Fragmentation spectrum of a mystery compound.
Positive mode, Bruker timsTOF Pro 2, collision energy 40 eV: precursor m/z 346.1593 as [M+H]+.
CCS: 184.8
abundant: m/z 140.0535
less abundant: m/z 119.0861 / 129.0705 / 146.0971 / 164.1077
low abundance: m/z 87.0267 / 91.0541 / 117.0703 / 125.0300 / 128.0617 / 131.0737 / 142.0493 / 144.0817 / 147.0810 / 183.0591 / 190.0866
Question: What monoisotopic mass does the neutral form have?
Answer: 345.1511
Question: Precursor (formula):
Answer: C18H24N3O2S+
Question: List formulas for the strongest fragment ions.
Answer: 164.1077 C10H14NO+, 146.0971 C10H12N+, 140.0535 C7H10NS+
Question: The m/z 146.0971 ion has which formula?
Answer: C10H12N+
Question: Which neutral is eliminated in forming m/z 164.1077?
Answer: C8H10N2OS
Question: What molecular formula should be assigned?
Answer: C18H23N3O2S
Question: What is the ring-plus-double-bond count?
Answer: 9
Question: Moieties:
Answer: alcohol, urea, benzene ring, thiazole
Question: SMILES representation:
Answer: CCc1cnc(C(C)NC(=O)N2CCc3ccccc3C2CO)s1
